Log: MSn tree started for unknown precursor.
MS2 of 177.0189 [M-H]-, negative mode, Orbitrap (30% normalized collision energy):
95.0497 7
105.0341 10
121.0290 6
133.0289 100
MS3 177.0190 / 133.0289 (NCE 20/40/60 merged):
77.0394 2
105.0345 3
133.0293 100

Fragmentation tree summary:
C9H5O4-, minus CO2 gives C8H5O2-
1. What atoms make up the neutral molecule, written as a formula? C9H6O4
2. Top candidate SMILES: O=C(O)c1cc(O)c2ccoc2c1
